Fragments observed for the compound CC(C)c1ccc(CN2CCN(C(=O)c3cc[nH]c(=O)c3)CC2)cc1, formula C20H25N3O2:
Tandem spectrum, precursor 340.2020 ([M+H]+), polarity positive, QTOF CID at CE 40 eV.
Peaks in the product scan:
strong (>30%): 105.0703 [C8H9+] 133.1017 [C10H13+]
medium (5-30%): 91.0548 [C7H7+] 117.0703 [C9H9+] 118.0780 [C9H10+] 131.0863 [C10H11+]
weak (<5%): 79.0552 [C6H7+] 93.0704 [C7H9+]
Ion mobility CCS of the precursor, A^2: 194.9
